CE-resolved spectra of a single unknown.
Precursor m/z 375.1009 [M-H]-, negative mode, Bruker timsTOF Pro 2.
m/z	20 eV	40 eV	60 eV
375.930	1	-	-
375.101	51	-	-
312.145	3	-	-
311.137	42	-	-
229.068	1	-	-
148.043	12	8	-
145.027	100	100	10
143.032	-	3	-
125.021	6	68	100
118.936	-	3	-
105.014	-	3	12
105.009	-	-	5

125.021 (C7H3F2-) becomes the base peak at high energy, while 145.027 (C7H4F3-) holds that role at low energy.
Question: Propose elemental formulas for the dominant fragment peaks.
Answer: 148.043 C5H10NO2S-, 145.027 C7H4F3-, 125.021 C7H3F2-, 105.014 C7H2F-
Question: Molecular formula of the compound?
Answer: C16H19F3N2O3S
Question: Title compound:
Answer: N-cyclopentyl-1-[3-(difluoromethyl)-2-fluorobenzoyl]azetidine-3-sulfonamide
Question: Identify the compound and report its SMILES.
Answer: O=C(c1cccc(C(F)F)c1F)N1CC(S(=O)(=O)NC2CCCC2)C1
